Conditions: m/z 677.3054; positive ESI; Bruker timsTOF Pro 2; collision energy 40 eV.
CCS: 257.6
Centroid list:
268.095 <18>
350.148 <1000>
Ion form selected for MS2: [2M+Na]+
Candidate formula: C18H21N3O3
SMILES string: Cc1cccc(C(=O)N2CCOC(C)C2c2nc(C3CC3)no2)c1
Give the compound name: (2R,3S)-3-(3-cyclopropyl-1,2,4-oxadiazol-5-yl)-2-methyl-4-(3-methylbenzoyl)morpholine
